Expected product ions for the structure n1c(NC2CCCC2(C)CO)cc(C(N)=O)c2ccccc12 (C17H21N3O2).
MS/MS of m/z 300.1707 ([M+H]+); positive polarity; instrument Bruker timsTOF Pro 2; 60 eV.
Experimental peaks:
intense [above 30% of base peak] | 128.0498
moderate [5-30%] | 116.0497 143.0607 188.0824 67.0543 171.0557 145.0762 95.0858
CCS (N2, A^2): 173.2
